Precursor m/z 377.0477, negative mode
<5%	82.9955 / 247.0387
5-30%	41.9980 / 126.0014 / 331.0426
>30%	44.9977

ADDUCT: [M+HCOO]-
NEUTRAL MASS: 332.0499
FORMULA: C15H13ClN4OS
RDBE: 11
SMILES: O=C(NCc1cn(Cc2ccccc2Cl)nn1)c1cccs1
INSTRUMENT: Orbitrap ID-X
COLLISION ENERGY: NCE 15/20/60 merged
